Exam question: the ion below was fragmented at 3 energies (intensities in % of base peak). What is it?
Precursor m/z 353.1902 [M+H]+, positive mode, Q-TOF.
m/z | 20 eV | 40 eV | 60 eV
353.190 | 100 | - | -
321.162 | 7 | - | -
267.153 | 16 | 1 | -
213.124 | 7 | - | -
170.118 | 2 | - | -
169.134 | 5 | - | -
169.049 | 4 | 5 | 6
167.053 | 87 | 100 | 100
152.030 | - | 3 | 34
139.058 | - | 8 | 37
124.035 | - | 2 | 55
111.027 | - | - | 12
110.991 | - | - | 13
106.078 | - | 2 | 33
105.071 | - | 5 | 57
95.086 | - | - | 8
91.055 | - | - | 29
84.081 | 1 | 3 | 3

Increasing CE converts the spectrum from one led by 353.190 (C18H29N2O3S+) to one led by 167.053 (C9H11OS+).
- Assign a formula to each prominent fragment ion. 267.153 C14H23N2OS+, 167.053 C9H11OS+, 152.030 C8H8OS+, 139.058 C8H11S+, 124.035 C7H8S+, 110.991 C5H3OS+
- Formula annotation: C18H28N2O3S
- Any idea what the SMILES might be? COCCC(=O)N1CCC(NC(=O)c2ccc(C(C)(C)C)s2)CC1
